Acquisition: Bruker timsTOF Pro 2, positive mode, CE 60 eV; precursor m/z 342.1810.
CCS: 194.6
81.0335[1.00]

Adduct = [M+H]+
Neutral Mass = 341.1739
Formula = C19H23N3O3
Fragments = 81.0335 C5H5O+
Smiles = O=C(c1ccnc(OC2CCC2)c1)N1CCN(Cc2ccco2)CC1
